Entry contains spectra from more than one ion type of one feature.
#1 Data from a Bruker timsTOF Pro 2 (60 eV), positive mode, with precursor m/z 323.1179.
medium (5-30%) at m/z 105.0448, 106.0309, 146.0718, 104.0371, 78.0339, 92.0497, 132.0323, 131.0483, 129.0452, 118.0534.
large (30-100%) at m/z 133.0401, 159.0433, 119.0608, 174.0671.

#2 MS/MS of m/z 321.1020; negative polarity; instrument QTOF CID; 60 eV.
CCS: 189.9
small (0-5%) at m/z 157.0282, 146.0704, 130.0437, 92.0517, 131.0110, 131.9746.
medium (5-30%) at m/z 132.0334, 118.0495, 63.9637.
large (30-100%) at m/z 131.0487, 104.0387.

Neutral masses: 322.1106 from 323.1179 as [M+H]+, 322.1093 from 321.1020 as [M-H]-.
FORMULA: C14H18N4O3S
FRAGMENTS: from the [M-H]- precursor, 146.0704 C8H8N3-, 132.0334 C7H4N2O-, 104.0387 C6H4N2-, 92.0517 C6H6N-, 63.9637 O2S-
SMILES: CC1CN(C(=O)c2c[nH]cc2-c2cnn(C)c2)CCS1(=O)=O
